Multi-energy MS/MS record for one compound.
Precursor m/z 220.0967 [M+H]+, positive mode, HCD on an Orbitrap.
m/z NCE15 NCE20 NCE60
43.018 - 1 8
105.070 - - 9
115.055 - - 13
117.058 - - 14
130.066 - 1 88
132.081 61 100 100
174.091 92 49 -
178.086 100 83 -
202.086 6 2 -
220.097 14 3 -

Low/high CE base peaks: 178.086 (C10H12NO2+) / 132.081 (C9H10N+).
Peak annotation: 178.086 C10H12NO2+, 174.091 C11H12NO+, 132.081 C9H10N+, 130.066 C9H8N+, 117.058 C8H7N+, 115.055 C9H7+
MolecularFormula: C12H13NO3
Propose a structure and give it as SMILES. CC(=O)N1Cc2ccccc2CC1C(=O)O
